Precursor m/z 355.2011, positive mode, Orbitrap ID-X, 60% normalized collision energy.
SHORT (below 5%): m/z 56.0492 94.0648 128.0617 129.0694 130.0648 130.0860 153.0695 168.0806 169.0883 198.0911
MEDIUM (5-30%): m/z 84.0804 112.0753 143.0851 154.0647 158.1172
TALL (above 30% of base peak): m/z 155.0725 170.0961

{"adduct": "[M+H]+", "formula": "C21H26N2O3", "smiles": "CCOC(=O)C1CCN(C(=O)Cc2cccn2-c2ccc(C)cc2)CC1", "name": "ETHYL 1-{2-[1-(4-METHYLPHENYL)-1H-PYRROL-2-YL]ACETYL}PIPERIDINE-4-CARBOXYLATE"}
